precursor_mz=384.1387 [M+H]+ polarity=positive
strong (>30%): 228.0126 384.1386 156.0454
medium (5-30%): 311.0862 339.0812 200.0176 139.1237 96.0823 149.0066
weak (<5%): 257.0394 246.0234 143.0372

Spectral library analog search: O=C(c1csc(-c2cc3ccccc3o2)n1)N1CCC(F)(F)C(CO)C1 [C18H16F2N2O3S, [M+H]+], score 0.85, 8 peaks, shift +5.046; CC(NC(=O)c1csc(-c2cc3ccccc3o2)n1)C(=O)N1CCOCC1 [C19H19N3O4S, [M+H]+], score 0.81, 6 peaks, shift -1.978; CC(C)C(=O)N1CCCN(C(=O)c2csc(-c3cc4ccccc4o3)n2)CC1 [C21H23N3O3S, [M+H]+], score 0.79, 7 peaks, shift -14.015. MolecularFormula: C20H21N3O3S. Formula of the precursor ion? C20H22N3O3S+. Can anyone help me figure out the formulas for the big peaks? 339.0812 C18H15N2O3S+; 311.0862 C17H15N2O2S+; 228.0126 C12H6NO2S+. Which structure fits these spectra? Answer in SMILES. CCNC(=O)C1CCN(C(=O)c2csc(-c3cc4ccccc4o3)n2)CC1. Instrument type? Bruker timsTOF Pro 2. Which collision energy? 20/40/60 eV combined. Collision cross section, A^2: 190.6.
